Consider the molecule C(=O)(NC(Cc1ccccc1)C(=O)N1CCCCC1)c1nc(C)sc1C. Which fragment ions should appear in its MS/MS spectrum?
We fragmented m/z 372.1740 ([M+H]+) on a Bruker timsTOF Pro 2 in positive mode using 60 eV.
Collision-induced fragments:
mz,intensity
140.017,100
98.990,26
86.097,23
70.996,9
112.022,4
CCS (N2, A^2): 190.1
